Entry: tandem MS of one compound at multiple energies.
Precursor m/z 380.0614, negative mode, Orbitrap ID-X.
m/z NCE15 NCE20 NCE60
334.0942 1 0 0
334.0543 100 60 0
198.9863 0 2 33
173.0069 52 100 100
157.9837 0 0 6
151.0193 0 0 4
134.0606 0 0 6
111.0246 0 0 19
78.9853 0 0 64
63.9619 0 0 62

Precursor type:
[M+HCOO]-
Product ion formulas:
334.0543 C16H13FNO4S-, 78.9853 CH3O2S-, 63.9619 O2S-
Elemental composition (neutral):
C16H14FNO4S
SMILES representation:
CC(=O)c1cccc(NC(=O)CS(=O)(=O)c2ccc(F)cc2)c1
